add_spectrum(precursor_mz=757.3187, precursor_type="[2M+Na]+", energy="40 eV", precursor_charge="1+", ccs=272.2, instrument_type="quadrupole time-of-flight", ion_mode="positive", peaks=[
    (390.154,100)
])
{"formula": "C19H21N5O3", "fragments": "390.154 C19H21N5NaO3+"}
